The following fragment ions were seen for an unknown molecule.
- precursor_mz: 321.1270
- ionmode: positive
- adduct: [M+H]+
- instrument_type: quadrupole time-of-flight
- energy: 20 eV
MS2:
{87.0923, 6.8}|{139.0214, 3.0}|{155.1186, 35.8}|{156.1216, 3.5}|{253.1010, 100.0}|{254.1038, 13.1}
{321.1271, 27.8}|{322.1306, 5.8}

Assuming [M+H]+, subtracting the adduct gives 321.1270 - 1.0073 = 320.1197 Da for the neutral.
Elemental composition C16H20N2O3S (+0.8 ppm, RDBE 8), picked from 55 formulas within 10 ppm.
Key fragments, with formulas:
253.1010 C12H17N2O2S+, loss of C4H4O
155.1186 C8H15N2O+, loss of C8H6O2S
87.0923 C4H11N2+, loss of C12H10O3S
Structural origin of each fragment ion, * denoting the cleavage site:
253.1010 *N1CCN(C(=O)CSc2ccc(O)cc2)CC1
155.1186 *N1CCN(C(=O)C2CC2)CC1
87.0923 *N1CCN(*)CC1
All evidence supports C16H20N2O3S with the connectivity O=C(CSc1ccc(O)cc1)N1CCN(C(=O)C2CC2)CC1.
